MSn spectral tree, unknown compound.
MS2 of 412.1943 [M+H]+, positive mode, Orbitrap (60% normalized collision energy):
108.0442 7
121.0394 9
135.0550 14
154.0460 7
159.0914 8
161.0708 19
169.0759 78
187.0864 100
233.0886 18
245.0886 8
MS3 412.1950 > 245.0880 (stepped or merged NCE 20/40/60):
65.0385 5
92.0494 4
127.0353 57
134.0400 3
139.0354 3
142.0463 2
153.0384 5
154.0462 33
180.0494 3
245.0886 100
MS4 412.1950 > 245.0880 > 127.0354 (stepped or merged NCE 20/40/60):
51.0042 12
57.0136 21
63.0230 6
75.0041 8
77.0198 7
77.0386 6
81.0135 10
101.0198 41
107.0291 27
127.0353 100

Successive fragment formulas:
C22H24F2N5O+ -(C8H13N3O)-> C14H11F2N2+
{"formula": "C22H23F2N5O", "smiles": "CN(C)C(=O)c1cccnc1N1CCC(c2ncc(-c3ccc(F)c(F)c3)[nH]2)CC1"}
